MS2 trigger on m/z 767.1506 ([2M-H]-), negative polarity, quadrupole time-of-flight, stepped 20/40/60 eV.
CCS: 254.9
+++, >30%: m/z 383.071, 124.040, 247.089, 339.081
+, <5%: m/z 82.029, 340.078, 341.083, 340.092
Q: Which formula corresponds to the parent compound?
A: C16H17FN2O6S
Q: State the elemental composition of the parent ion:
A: C32H33F2N4O12S2-
Q: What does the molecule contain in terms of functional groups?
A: carboxylic acid; amide; lactam; sulfone; benzene ring; aryl fluoride
Q: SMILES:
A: O=C(O)C1CS(=O)(=O)CCN1C(=O)C1CC(=O)N(c2ccccc2F)C1
